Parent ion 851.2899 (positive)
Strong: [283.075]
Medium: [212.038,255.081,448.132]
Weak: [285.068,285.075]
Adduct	[2M+H]+
Formula	C22H23N3O4S
Fragments	283.075 C12H15N2O4S+, 212.038 C9H10NO3S+
Rdbe	13
Smiles	CN(CC(=O)Nc1cccc2ccccc12)C(=O)c1cccc(S(=O)(=O)N(C)C)c1
Name	2-{1-[3-(dimethylsulfamoyl)phenyl]-N-methylformamido}-N-(naphthalen-1-yl)acetamide
Instrument	Bruker timsTOF Pro 2
Collision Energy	40 eV
Ccs	279.8
